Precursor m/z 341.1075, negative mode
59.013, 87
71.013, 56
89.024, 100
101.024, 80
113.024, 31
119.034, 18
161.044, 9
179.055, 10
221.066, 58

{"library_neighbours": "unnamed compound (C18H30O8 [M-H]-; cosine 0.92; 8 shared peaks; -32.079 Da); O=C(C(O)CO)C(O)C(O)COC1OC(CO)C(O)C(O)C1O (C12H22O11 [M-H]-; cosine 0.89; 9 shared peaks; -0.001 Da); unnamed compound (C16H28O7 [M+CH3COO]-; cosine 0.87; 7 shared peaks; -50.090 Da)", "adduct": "[M-H]-", "candidate_formulas": "C14H22ClF3N2S (+1.0 ppm), C10H18N10S2 (-2.8 ppm), C12H22O11 (-4.2 ppm), C15H25Cl2FO3 (-5.0 ppm); 38 CHNOPSFCl formulas within 5 ppm", "formula": "C12H22O11", "fragments": "101.024 C4H5O3-, 89.024 C3H5O3-, 59.013 C2H3O2-", "diagnostic_ions": "113.024 = hexuronic-acid or hexose ring fragment; 59.013 = acetate or sugar cross-ring ion", "class": "Organooxygen compounds", "smiles": "OCC1OC(OCC2OC(O)C(O)C(O)C2O)C(O)C(O)C1O", "name": "melibiose", "reported_from": "Escherichia coli, Homo sapiens, Gentiana lutea, Acanthophyllum gypsophiloides, among others", "instrument": "Orbitrap ID-X", "collision_energy": "NCE 30"}
